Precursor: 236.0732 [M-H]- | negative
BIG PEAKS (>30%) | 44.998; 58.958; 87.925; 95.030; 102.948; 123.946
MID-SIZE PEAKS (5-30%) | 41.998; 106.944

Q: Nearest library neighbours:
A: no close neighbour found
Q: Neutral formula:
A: C12H12FNO3
Q: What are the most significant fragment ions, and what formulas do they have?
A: 95.030 C6H4F-; 44.998 CHO2-; 41.998 CNO-
Q: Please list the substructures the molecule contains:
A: carboxylic acid, lactam, benzene ring, aryl fluoride
Q: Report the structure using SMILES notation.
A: O=C(O)C1CC(=O)N(Cc2cccc(F)c2)C1
Q: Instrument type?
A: Orbitrap ID-X
Q: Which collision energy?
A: 60% (normalized)
